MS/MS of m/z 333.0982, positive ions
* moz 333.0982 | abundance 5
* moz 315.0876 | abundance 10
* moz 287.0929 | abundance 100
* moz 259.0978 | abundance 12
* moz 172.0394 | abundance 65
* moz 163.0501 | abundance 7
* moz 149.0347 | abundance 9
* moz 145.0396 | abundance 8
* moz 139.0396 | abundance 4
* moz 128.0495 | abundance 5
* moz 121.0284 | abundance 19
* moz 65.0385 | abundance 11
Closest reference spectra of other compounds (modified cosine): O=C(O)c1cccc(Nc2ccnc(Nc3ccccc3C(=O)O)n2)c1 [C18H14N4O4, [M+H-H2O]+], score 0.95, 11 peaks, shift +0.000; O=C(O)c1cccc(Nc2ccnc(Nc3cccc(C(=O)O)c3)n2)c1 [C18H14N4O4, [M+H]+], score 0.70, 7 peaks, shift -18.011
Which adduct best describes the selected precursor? [M+H-H2O]+
State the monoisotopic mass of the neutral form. 350.1015
Top-ranked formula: C18H14N4O4
Superclass/class: Benzene and substituted derivatives / Benzoic acids and derivatives
Molecule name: Bisanilinopyrimidine, 3q
Suggested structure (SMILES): c1ccc(C(=O)O)cc1Nc1nccc(Nc2ccccc2C(=O)O)n1
MS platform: Orbitrap ID-X
Energy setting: 60% (normalized)
